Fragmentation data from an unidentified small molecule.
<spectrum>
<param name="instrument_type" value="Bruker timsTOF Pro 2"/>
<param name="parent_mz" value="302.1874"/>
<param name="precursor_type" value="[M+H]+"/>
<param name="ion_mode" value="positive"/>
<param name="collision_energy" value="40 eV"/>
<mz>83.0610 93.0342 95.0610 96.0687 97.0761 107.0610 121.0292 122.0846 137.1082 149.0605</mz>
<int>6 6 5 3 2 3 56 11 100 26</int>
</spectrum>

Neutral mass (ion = [M+H]+): 302.1874 - 1.0073 = 301.1801 Da.
Taking C17H23N3O2 from the 17 candidates at 10 ppm (+3.6 ppm error, RDBE 8).
Breaking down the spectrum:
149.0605 C9H9O2+, loss of C8H15N3
137.1082 C8H13N2+, loss of C9H11NO2
122.0846 C7H10N2+, loss of C10H14NO2
121.0292 C7H5O2+, loss of C10H19N3
96.0687 C5H8N2+, loss of C12H16NO2
95.0610 C5H7N2+, loss of C12H17NO2
93.0342 C6H5O+, loss of C11H19N3O
83.0610 C4H7N2+, loss of C13H17NO2
Note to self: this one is CCOc1ccc(C(=O)NC(c2nccn2C)C(C)C)cc1, C17H23N3O2.
